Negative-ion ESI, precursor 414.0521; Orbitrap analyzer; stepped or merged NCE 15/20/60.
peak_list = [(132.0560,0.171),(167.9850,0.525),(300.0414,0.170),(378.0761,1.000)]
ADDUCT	[M+Cl]-
NEUTRAL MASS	379.0836
FORMULA	C19H14ClN5O2
PRECURSOR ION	C19H14Cl2N5O2-
FRAGMENTS	378.0761 C19H13ClN5O2-
SMILES	Cc1[nH]nc2ncc(C(=O)Nc3ccc(Oc4ccncc4)c(Cl)c3)cc12
